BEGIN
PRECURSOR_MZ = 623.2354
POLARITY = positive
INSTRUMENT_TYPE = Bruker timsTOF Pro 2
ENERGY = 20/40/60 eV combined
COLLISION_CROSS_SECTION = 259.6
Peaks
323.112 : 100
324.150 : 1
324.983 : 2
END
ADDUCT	[2M+Na]+
NEUTRAL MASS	300.1222
FORMULA	C15H16N4O3
PRECURSOR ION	C30H32N8NaO6+
FRAGMENTS	323.112 C15H16N4NaO3+
